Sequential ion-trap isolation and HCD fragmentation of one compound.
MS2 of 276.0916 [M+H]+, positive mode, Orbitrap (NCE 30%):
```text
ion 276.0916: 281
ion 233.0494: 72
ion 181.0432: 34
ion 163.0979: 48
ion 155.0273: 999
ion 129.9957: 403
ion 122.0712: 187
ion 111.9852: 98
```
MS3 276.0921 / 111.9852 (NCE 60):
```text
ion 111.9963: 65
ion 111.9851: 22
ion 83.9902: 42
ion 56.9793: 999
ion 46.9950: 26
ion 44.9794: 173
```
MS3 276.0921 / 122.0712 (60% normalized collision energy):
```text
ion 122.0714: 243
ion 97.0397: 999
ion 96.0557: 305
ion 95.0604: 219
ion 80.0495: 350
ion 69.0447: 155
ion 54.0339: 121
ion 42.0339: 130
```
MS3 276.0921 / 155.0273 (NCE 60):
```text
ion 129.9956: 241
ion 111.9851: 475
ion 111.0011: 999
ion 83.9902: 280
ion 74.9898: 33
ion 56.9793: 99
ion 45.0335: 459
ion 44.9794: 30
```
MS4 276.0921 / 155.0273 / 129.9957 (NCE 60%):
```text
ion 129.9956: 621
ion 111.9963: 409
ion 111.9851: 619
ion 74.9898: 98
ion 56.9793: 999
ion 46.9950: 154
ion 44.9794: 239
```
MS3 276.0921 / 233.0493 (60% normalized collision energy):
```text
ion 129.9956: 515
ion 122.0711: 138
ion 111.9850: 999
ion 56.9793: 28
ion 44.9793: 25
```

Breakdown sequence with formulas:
C12H14N5OS+, minus C8H12N4 gives C4H2NOS+
C12H14N5OS+, minus C6H6N2OS gives C6H8N3+
C12H14N5OS+, minus C6H7N3 gives C6H7N2OS+
C12H14N5OS+, minus C2H5N gives C10H9N4OS+
- What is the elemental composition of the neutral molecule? C12H13N5OS
- Proposed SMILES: O=C(c1cscn1)N1CCN(c2ncccn2)CC1
